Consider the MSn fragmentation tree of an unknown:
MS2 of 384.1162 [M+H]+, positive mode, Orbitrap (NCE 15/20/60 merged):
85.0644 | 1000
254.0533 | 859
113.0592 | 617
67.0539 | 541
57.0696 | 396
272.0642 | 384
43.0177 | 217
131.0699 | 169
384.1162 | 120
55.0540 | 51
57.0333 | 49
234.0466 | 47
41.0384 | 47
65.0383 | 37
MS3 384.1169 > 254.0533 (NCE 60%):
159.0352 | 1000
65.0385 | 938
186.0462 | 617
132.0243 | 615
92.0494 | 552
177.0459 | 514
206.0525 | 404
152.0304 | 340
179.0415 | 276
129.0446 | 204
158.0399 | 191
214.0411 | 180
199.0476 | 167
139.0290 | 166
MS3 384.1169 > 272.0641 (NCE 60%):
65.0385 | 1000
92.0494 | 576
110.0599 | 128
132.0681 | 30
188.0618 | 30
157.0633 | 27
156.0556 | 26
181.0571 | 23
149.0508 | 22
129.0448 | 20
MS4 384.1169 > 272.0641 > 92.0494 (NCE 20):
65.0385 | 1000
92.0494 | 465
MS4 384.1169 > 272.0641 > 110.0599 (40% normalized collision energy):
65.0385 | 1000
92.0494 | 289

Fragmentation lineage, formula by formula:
C17H17F3N3O4+ -(C6H10O3)-> C11H7F3N3O+
C17H17F3N3O4+ -(C6H8O2)-> C11H9F3N3O2+ -(C5H3F3N2O2)-> C6H6N+
C17H17F3N3O4+ -(C6H8O2)-> C11H9F3N3O2+ -(C5HF3N2O)-> C6H8NO+
Formula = C17H16F3N3O4
Smiles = O=C(O)c1cnn(-c2cccc(NC(=O)C3CCCOC3)c2)c1C(F)(F)F
